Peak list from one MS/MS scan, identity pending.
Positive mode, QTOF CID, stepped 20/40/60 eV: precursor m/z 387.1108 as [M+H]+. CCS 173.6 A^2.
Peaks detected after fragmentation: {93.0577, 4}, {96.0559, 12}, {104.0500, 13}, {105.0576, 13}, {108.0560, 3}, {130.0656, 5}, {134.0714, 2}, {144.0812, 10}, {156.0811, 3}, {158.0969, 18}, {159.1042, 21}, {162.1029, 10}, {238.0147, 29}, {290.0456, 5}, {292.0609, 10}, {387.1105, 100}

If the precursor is [M+H]+, then M = 387.1108 - 1.0073 = 386.1035 Da.
171 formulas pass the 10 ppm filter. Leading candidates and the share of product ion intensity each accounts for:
C19H19FN4S2 0.0 ppm, 100%
C14H11F5N8 +2.2 ppm, 100%
C16H17F3N4O2S +2.8 ppm, 100%
Although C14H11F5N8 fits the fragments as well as C16H17F3N4O2S does, the formula is C16H17F3N4O2S (+2.8 ppm, RDBE 9).
Fragment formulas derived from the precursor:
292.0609 C12H13F3NO2S+, loss of C4H5N3
238.0147 C8H7F3NO2S+, loss of C8H11N3
158.0969 C11H12N+, loss of C5H6F3N3O2S
104.0500 C7H6N+, loss of C9H12F3N3O2S
96.0559 C4H6N3+, loss of C12H12F3NO2S
Which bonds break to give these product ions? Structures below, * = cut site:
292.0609 *C1CCN(c2ccccc2S(=O)(=O)C(F)(F)F)CC1
158.0969 *c1ccccc1N1CCC(*)CC1
96.0559 *Nc1cccnn1
The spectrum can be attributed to N-[1-(2-trifluoromethanesulfonylphenyl)piperidin-4-yl]pyridazin-3-amine, C16H17F3N4O2S, O=S(=O)(c1ccccc1N1CCC(Nc2cccnn2)CC1)C(F)(F)F.
